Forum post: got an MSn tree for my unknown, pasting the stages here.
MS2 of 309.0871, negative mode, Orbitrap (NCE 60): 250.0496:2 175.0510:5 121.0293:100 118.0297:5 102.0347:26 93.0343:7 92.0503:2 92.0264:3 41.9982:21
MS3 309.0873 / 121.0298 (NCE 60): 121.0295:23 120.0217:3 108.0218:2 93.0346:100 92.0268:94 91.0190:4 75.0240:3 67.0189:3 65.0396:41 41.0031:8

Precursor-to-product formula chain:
C17H13N2O4-, minus C10H8N2O2 gives C7H5O2-
How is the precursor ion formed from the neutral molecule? [M-H]-
Give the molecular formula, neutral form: C17H14N2O4
Name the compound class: Benzodiazepines / 1,4-benzodiazepines
Biosynthetic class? Alkaloids / Anthranilic acid alkaloids / Benzodiazepine alkaloids
Q: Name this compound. (-)-Cyclopenol
Structure, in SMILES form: CN1C(=O)c2ccccc2NC(=O)C12OC2c1cccc(O)c1
What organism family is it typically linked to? Trichocomaceae
